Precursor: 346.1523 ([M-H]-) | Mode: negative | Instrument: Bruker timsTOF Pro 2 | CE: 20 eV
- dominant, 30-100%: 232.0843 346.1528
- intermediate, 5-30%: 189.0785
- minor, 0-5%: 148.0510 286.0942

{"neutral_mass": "347.1594", "formula": "C16H21N5O4", "fragments": "232.0843 C10H10N5O2-, 189.0785 C9H9N4O-", "smiles": "CCCOC(=O)CCNC(=O)c1cc(=O)n(-c2nc(C)cc(C)n2)[nH]1"}
